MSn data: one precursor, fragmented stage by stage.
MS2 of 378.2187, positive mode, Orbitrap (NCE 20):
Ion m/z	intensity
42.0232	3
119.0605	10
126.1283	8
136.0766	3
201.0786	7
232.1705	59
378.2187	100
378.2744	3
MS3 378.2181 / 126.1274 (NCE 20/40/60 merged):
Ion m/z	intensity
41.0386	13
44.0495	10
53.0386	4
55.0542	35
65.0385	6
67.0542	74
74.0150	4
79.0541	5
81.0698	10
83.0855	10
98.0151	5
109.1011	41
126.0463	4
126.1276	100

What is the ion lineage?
C23H28N3O2+, minus C15H12N2O2 gives C8H16N+
Q: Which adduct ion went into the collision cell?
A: [M+H]+
Q: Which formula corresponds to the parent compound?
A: C23H27N3O2
Q: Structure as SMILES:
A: c1cccc2c1ncn2C(C(=O)NC1CCCCCC1CO)c1ccccc1
